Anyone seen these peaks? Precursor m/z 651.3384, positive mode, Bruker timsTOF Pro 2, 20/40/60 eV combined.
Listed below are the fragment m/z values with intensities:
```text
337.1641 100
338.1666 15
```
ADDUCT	[2M+Na]+
FORMULA	C17H22N4O2
